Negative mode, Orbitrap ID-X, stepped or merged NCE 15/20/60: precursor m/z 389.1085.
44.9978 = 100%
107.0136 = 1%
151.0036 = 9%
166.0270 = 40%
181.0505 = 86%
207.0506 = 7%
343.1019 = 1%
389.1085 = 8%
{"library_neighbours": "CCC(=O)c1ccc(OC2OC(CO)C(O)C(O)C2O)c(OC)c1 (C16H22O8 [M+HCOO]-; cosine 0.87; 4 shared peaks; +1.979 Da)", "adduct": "[M+HCOO]-", "neutral_mass": "344.1107", "formula": "C15H20O9", "fragments": "181.0505 C9H9O4-, 166.0270 C8H6O4-, 44.9978 CHO2-", "smiles": "c1(OC)cc(C(=O)OC)ccc1OC1OC(CO)C(O)C(O)C1O", "name": "Methyl vanillate glucoside"}
